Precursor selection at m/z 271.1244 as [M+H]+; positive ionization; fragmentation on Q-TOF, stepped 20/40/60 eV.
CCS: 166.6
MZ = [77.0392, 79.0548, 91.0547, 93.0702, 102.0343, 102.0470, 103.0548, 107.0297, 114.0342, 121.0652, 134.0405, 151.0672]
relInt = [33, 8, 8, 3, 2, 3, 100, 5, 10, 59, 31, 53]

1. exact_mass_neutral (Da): 270.1168
2. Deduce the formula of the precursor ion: C16H16FN2O+
3. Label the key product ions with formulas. 151.0672 C8H8FN2+; 134.0405 C8H5FN+; 121.0652 C8H9O+; 114.0342 C8H4N+; 107.0297 C7H4F+; 103.0548 C8H7+; 93.0702 C7H9+; 91.0547 C7H7+
4. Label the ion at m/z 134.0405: C8H5FN+
5. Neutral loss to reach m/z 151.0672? C8H8O
6. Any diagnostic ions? 91.0547 = benzyl/tropylium
7. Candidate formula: C16H15FN2O
8. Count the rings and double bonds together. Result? 10
9. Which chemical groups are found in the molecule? alcohol; secondary amine; nitrile; benzene ring; aryl fluoride
10. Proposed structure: N#Cc1cc(CNC(CO)c2ccccc2)ccc1F
